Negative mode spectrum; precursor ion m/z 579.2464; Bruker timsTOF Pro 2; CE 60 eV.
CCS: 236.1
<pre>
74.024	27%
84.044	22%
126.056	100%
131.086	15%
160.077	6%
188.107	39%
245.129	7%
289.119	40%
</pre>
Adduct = [2M-H]-
Neutral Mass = 290.1267
Formula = C15H18N2O4
Fragments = 289.119 C15H17N2O4-; 245.129 C14H17N2O2-; 188.107 C12H14NO-; 160.077 C10H10NO-; 131.086 C10H11-; 126.056 C6H8NO2-; 84.044 C4H6NO-; 74.024 C2H4NO2-
Diagnostic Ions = 74.024 = glycinate
Smiles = C(=O)(O)CNC(=O)C1CCC(=O)N(C)C1c1ccccc1
